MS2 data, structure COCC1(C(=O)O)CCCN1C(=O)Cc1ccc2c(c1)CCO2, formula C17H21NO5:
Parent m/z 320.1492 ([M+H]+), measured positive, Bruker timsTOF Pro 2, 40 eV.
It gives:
82.065 (12, C5H8N+), 100.076 (6, C5H10NO+), 105.070 (4, C8H9+), 110.061 (7, C6H8NO+), 114.092 (64, C6H12NO+), 128.071 (42, C6H10NO2+), 133.066 (100, C9H9O+), 160.098 (25, C7H14NO3+), 288.123 (13, C16H18NO4+)
